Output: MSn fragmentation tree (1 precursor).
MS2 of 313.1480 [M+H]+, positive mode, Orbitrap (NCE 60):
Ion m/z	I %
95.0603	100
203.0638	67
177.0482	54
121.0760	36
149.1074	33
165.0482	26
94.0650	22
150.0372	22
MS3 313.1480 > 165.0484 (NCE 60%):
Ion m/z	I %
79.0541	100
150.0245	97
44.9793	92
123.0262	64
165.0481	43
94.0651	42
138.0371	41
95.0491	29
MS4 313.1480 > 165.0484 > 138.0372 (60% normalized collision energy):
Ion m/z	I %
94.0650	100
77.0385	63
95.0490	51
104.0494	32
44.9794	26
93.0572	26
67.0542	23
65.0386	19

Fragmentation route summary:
C17H21N4S+ -(C9H12N2)-> C8H9N2S+ -(CHN)-> C7H8NS+
{"formula": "C17H20N4S", "smiles": "Cc1cccc2sc(N3CCCCC3c3cnn(C)c3)nc12"}
